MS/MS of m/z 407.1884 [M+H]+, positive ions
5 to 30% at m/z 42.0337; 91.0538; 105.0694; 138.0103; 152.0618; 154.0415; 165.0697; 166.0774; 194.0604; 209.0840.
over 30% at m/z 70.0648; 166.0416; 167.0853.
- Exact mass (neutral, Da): 406.1812
- Molecular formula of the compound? C25H27ClN2O
- Major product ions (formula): 167.0853 C13H11+, 166.0416 C9H9ClN+, 165.0697 C13H9+, 138.0103 C7H5ClN+, 70.0648 C4H8N+
- In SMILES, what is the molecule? OC(CN1CCN(c2cccc(Cl)c2)CC1)C(c1ccccc1)c1ccccc1
- MS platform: Orbitrap ID-X
- CE: 60% (normalized)
